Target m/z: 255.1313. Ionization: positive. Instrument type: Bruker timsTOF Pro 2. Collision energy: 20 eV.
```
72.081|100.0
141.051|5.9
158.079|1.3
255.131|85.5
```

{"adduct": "[M+H-H2O]+", "formula": "C13H18F2N2O2", "fragments": "141.051 C8H7F2+, 72.081 C4H10N+", "smiles": "CC(C)(O)CNC(=O)NCCc1cc(F)ccc1F", "name": "1-[2-(2,5-difluorophenyl)ethyl]-3-(2-hydroxy-2-methylpropyl)urea"}
